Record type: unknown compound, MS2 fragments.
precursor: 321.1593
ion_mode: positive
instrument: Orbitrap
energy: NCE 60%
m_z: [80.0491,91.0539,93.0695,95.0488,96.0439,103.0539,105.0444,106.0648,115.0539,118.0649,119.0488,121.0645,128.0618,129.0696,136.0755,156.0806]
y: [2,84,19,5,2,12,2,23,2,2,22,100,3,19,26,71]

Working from [M+H]+: M = 321.1593 - 1.0073 = 320.1520 Da.
Against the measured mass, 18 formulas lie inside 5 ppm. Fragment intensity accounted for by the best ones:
C10H18F2N8O2 -0.2 ppm, 95%
C20H20N2O2 -1.4 ppm, 100%
C11H22FN6O2P -1.8 ppm, 95%
C13H17FN8O +3.4 ppm, 100%
C17H21FN2O3 -5.0 ppm, 100%
Result: C20H20N2O2 (-1.4 ppm, RDBE 12). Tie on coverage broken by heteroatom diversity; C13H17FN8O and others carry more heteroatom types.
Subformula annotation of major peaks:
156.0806 C11H10N+, loss of C9H11NO2
136.0755 C8H10NO+, loss of C12H11NO
121.0645 C8H9O+, loss of C12H12N2O
119.0488 C8H7O+, loss of C12H14N2O
106.0648 C7H8N+, loss of C13H13NO2
103.0539 C8H7+, loss of C12H14N2O2
95.0488 C6H7O+, loss of C14H14N2O
93.0695 C7H9+, loss of C13H12N2O2
91.0539 C7H7+, loss of C13H14N2O2; benzyl/tropylium
Observed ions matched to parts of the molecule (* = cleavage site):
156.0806 *C(c1ccccc1)n1cccc1
136.0755 *NCCc1ccc(O)cc1
121.0645 *CCc1ccc(O)cc1
119.0488 *CCc1ccc(O)cc1
Solution: N-[2-(4-hydroxyphenyl)ethyl]-2-phenyl-2-(1H-pyrrol-1-yl)acetamide (C20H20N2O2), SMILES O=C(NCCc1ccc(O)cc1)C(c1ccccc1)n1cccc1.
